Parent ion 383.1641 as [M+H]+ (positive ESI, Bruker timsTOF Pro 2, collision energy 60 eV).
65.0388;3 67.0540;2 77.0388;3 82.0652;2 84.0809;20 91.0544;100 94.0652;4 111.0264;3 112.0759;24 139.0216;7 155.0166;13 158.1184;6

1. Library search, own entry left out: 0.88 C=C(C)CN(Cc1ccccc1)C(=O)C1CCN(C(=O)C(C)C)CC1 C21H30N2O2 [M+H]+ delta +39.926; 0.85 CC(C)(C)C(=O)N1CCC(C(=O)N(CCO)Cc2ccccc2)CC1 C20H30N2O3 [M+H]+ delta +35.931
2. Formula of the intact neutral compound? C18H26N2O5S
3. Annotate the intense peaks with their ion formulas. 112.0759 C6H10NO+, 91.0544 C7H7+, 84.0809 C5H10N+
4. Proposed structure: C(=O)(OCC)C1CCN(C(=O)CCNS(=O)(=O)c2ccc(C)cc2)CC1
